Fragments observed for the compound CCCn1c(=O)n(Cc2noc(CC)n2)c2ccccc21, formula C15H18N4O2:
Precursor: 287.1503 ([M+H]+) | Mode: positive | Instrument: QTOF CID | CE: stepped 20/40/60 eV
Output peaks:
189.1036 100 C11H13N2O+
119.0613 36 C7H7N2+
231.1249 24 C12H15N4O+
147.0563 23 C8H7N2O+
287.1512 9 C15H19N4O2+
92.0504 4
146.0718 3
204.1140 3
134.0483 2 C7H6N2O+
162.0673 2
260.1403 2
